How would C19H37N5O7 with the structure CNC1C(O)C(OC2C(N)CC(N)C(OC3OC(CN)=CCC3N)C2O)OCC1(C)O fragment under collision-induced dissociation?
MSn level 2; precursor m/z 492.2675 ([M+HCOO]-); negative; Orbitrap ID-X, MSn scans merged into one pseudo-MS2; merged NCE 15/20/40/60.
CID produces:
idx,Mass,int
1,446.2606,1.00
2,44.9977,0.67
3,59.0135,0.42
4,72.0451,0.36
5,102.0556,0.22
6,84.0451,0.22
7,287.1709,0.14
8,125.0716,0.12
